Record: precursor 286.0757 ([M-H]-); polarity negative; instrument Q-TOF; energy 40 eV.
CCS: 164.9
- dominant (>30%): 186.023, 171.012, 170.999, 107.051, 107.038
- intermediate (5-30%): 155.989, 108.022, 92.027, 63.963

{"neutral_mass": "287.0827", "precursor_ion": "C12H16NO5S-", "formula": "C12H17NO5S", "groups": "carboxylic acid; methoxy; sulfonamide; benzene ring", "smiles": "COc1ccc(S(=O)(=O)NC(C(=O)O)C(C)C)cc1"}
